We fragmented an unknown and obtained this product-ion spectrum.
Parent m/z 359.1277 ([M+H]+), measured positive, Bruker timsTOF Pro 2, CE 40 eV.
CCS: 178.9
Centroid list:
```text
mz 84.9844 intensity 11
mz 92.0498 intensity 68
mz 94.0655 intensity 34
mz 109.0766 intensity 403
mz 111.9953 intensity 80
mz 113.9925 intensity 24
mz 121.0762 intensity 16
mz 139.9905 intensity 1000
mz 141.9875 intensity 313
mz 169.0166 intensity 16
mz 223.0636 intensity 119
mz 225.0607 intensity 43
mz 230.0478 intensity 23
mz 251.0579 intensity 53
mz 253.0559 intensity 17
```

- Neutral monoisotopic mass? 358.1197
- What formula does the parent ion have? C18H20ClN4O2+
- Propose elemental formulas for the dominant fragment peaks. 223.0636 C11H12ClN2O+; 139.9905 C6H3ClNO+; 109.0766 C6H9N2+
- Which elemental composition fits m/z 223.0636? C11H12ClN2O+
- Product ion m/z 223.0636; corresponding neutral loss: C7H8N2O
- Predicted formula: C18H19ClN4O2
- What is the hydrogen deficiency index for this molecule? 11
- Substructure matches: amide; pyridine; piperidine; aryl chloride
- Report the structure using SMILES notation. Cc1ccc(NC(=O)C2CCCN(C(=O)c3ccncc3Cl)C2)nc1
